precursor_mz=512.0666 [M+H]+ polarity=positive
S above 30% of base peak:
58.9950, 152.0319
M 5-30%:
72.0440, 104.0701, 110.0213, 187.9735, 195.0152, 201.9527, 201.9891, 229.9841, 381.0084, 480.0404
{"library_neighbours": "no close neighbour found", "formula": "C19H18ClF4N3O5S", "smiles": "C(=O)(CCNC(=O)C(C)Sc1cc(-n2c(=O)cc(C(F)(F)F)n(C)c2=O)c(F)cc1Cl)OC", "name": "Tiafenacil", "instrument": "Orbitrap ID-X", "collision_energy": "NCE 15/20/60 merged"}
